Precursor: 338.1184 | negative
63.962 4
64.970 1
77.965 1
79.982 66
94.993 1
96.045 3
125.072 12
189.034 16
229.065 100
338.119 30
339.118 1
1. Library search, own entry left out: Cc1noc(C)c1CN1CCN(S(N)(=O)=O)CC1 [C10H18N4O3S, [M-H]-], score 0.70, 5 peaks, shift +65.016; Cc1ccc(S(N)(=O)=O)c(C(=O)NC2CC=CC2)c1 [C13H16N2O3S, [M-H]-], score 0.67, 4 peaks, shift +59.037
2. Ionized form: [M-H]-
3. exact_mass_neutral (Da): 339.1253
4. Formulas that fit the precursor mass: C15H21N3O4S (+1.2 ppm), C10H22ClN7O2S (+3.7 ppm), C11H14F5N7 (+7.6 ppm); 58 CHNOPSFCl formulas within 10 ppm
5. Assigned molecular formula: C15H21N3O4S
6. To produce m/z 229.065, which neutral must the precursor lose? C6H7NO
7. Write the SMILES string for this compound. C1CCC(c2ccc(C)o2)N1S(=O)(=O)NCc1c(C)noc1C
8. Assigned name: N-[(3,5-dimethyl-1,2-oxazol-4-yl)methyl]-2-(5-methylfuran-2-yl)pyrrolidine-1-sulfonamide
9. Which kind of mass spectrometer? Bruker timsTOF Pro 2
10. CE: 20/40/60 eV combined
11. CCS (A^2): 178.6
